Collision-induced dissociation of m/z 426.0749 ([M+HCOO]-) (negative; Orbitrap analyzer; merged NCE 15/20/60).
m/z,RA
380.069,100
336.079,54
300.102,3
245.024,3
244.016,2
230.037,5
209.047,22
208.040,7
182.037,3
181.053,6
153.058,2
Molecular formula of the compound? C21H16ClNO4
What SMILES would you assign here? O=C(Nc1ccc(Cl)c(C(=O)O)c1)c1ccc(OCc2ccccc2)cc1
